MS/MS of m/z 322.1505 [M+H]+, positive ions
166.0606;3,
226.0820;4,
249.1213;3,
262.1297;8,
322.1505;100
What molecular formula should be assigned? C14H19N5O4. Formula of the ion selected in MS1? C14H20N5O4+. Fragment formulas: 262.1297 C12H16N5O2+. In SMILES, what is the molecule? COC(=O)Cn1c(N2CCCC2)nc2c1c(=O)n(C)c(=O)n2C. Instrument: Orbitrap ID-X. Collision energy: NCE 20%.
